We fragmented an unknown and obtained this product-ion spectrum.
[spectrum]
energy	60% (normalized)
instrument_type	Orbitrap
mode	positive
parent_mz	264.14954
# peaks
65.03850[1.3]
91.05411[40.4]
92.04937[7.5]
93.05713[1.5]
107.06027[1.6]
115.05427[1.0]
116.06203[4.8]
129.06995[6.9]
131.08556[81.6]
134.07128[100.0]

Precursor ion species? [M+H]+
Neutral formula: C17H17N3
What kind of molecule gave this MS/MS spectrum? Benzenoids > Tetralins
Identify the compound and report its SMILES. c1ccc2c(c1)CCCC2Nc1nc2ccccc2[nH]1
